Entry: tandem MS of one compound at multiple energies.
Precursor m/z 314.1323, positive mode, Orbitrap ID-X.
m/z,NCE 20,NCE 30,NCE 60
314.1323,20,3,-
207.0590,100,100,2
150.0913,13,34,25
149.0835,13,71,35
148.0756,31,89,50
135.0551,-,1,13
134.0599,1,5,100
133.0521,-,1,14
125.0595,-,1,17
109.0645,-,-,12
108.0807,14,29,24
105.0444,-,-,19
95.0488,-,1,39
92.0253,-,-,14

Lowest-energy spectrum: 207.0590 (C10H11N2OS+) on top. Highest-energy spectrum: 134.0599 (C8H8NO+) on top.
{"adduct": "[M+H]+", "fragments": "207.0590 C10H11N2OS+; 150.0913 C9H12NO+; 149.0835 C9H11NO+; 148.0756 C9H10NO+; 134.0599 C8H8NO+; 133.0521 C8H7NO+; 109.0645 C7H9O+; 108.0807 C7H10N+", "formula": "C17H19N3OS", "smiles": "COc1ccc(C(C)=NNC(=S)Nc2cccc(C)c2)cc1"}
